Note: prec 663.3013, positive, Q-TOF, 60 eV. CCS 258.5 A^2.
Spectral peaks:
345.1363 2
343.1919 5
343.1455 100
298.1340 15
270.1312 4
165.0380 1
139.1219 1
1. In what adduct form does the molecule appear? [2M+Na]+
2. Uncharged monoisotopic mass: 320.1558
3. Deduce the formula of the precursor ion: C34H48N4NaO4S2+
4. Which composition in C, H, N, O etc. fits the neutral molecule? C17H24N2O2S
5. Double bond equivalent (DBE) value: 7
6. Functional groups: amide, lactam, thiophene
7. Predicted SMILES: O=C(NCCN1CCCCCC1=O)c1csc2c1CCCC2
8. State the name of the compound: N-[2-(2-oxoazepan-1-yl)ethyl]-4,5,6,7-tetrahydro-1-benzothiophene-3-carboxamide
